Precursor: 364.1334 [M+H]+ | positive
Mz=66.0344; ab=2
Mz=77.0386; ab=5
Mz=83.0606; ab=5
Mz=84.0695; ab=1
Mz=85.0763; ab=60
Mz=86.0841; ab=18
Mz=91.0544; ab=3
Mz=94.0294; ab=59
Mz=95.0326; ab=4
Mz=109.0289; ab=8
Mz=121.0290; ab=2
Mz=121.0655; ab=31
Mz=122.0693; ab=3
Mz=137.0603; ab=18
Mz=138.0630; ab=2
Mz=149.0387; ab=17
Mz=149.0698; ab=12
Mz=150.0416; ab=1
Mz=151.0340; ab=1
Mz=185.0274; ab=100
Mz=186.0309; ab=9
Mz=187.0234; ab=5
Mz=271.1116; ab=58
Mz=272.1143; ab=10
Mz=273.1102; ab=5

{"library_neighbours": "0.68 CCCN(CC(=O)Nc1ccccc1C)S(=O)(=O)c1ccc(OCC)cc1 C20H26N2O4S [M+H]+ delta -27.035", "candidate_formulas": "C12H16F3N7O3 (-1.5 ppm), C17H21N3O4S (+2.3 ppm), C18H14FN7O (+4.8 ppm); 94 CHNOPSFCl formulas within 10 ppm", "formula": "C17H21N3O4S", "fragments": "185.0274 C8H9O3S+; 94.0294 C5H4NO+; 85.0763 C4H9N2+", "smiles": "CCOc1ccc(S(=O)(=O)N2CCN(C(=O)c3ccc[nH]3)CC2)cc1", "name": "1-(4-ethoxybenzenesulfonyl)-4-(1H-pyrrole-2-carbonyl)piperazine", "instrument": "Bruker timsTOF Pro 2", "collision_energy": "40 eV", "ccs": "184.0"}
